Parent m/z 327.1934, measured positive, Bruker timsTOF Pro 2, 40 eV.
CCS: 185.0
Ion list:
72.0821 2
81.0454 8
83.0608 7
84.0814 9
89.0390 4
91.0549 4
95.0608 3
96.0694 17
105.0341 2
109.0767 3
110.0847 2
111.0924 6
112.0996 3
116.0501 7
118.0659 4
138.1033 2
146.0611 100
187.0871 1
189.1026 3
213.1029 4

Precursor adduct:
[M+H]+
Which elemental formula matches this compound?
C17H22N6O
Structure, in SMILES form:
COc1cc(CN2CC(N(C)C)C(n3ccnn3)C2)ccc1C#N
